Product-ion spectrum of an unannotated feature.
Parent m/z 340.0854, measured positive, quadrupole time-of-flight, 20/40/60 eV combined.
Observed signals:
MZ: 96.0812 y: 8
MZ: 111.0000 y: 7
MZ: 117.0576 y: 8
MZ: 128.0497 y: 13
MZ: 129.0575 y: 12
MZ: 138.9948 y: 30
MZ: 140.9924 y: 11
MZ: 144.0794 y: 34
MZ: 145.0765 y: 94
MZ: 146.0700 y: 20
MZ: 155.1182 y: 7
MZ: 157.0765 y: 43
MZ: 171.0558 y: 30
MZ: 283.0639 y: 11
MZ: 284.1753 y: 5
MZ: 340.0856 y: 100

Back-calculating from [M+H]+, 340.0854 - 1.0073 yields a neutral mass of 339.0781 Da.
92 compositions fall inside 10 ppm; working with C18H14ClN3O2 (+2.0 ppm; RDBE 13).
Peak-by-peak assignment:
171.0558 C10H7N2O+, loss of C8H8ClNO
157.0765 C10H9N2+, loss of C8H6ClNO2
145.0765 C9H9N2+, loss of C9H6ClNO2
138.9948 C7H4ClO+, loss of C11H11N3O
129.0575 C9H7N+, loss of C9H8ClN2O2
128.0497 C9H6N+, loss of C9H9ClN2O2
117.0576 C8H7N+, loss of C10H8ClN2O2
111.0000 C6H4Cl+, loss of C12H11N3O2
Q: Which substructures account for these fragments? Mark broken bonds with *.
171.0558 *C(=O)Nc1ccc2ncccc2c1
145.0765 *Nc1ccc2ncccc2c1
138.9948 *C(=O)c1ccccc1Cl
129.0575 *c1ccc2ncccc2c1
The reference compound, O=C(CNC(=O)c1ccccc1Cl)Nc1ccc2ncccc2c1, has the formula C18H14ClN3O2.
